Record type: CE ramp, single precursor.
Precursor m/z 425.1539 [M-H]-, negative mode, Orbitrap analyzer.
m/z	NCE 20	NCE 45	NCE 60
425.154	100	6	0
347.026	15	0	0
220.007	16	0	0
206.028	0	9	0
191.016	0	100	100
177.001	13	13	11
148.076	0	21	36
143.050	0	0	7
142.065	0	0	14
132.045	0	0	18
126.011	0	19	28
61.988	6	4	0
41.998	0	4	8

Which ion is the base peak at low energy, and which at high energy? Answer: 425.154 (C23H25N2O4S-) and 191.016 (C10H7O2S-), respectively.
fragments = 191.016 C10H7O2S-; 148.076 C9H10NO-; 142.065 C10H8N-; 132.045 C8H6NO-
formula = C23H26N2O4S
smiles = COc1cccc(C(CNS(=O)(=O)c2cccc3ccccc23)N2CCOCC2)c1
